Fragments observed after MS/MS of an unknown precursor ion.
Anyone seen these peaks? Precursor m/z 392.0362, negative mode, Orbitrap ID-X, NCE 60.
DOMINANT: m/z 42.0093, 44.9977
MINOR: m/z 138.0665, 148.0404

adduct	[M+HCOO]-
formula	C14H14BrN5O
smiles	Cc1cc(-c2ccc(CNc3nnnn3C)o2)ccc1Br
